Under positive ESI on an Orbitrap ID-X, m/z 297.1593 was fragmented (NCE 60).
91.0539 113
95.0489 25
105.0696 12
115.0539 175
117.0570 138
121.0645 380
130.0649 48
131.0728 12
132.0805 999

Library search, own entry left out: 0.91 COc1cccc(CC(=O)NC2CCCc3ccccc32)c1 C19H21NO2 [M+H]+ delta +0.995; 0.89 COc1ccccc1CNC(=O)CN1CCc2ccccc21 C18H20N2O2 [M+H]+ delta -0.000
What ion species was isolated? [M+H]+
Chemical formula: C18H20N2O2
Q: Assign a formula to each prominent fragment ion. 132.0805 C9H10N+, 121.0645 C8H9O+, 117.0570 C8H7N+, 115.0539 C9H7+, 91.0539 C7H7+
Degrees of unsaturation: 10
Can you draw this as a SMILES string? COc1cccc(CC(=O)NC2Cc3ccccc3C2N)c1
